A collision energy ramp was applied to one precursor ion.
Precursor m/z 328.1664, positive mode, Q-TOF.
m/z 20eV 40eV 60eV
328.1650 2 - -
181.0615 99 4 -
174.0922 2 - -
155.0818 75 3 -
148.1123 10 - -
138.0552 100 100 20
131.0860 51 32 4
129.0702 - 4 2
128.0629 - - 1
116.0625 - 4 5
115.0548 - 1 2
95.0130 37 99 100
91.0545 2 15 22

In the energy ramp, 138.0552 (C7H8NO2+) starts as the base peak and 95.0130 (C5H3O2+) ends as it.
ADDUCT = [M+H]+
FRAGMENTS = 181.0615 C8H9N2O3+, 155.0818 C7H11N2O2+, 138.0552 C7H8NO2+, 131.0860 C10H11+, 95.0130 C5H3O2+, 91.0545 C7H7+
FORMULA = C18H21N3O3
SMILES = O=C(NCCNC(=O)c1ccco1)NCC1CC1c1ccccc1
